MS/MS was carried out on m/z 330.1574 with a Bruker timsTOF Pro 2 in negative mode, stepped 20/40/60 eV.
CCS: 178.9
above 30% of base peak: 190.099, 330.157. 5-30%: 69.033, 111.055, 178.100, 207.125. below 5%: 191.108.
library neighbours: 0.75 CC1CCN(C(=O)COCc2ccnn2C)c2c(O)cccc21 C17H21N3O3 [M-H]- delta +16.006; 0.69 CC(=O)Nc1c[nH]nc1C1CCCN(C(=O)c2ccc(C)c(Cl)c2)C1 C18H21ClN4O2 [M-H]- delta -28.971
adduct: [M-H]-
candidate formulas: C16H21N5O3 (+0.7 ppm), C14H18FN9 (-6.8 ppm), C14H20F3N5O (+8.1 ppm); 35 CHNOPSFCl formulas within 10 ppm
formula: C16H21N5O3
fragments: 207.125 C10H15N4O-; 190.099 C10H12N3O-; 178.100 C9H12N3O-; 111.055 C5H7N2O-; 69.033 C4H5O-
rdbe: 9
name: 3-{3-cyclopropyl-1-[3-(1,2-oxazol-3-yl)propanoyl]pyrrolidin-2-yl}-4-methyl-4,5-dihydro-1H-1,2,4-triazol-5-one
smiles: Cn1c(C2C(C3CC3)CCN2C(=O)CCc2ccon2)n[nH]c1=O
